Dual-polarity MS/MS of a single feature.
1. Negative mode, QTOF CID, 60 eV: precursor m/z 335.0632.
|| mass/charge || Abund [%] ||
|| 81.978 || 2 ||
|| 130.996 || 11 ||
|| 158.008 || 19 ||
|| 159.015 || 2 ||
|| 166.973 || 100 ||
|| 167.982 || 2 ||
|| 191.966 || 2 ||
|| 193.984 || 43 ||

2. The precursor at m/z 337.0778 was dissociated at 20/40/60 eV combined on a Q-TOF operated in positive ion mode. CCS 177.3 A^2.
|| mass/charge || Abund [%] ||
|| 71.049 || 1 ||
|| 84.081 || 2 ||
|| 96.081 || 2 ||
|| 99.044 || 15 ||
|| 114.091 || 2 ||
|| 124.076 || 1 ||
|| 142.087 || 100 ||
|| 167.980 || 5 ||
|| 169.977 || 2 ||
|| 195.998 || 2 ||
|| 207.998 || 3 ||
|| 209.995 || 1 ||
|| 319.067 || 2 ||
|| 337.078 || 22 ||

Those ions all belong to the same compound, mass 336.0705 from 335.0632 as [M-H]-, 336.0705 from 337.0778 as [M+H]+.
Composition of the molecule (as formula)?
C16H17ClN2O2S
Fragmentation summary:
from the [M-H]- precursor, 193.984 C9H5ClNS-; 158.008 C9H4NS-
Identify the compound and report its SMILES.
O=C(O)C1CCCN(Cc2nc(-c3cccc(Cl)c3)cs2)C1
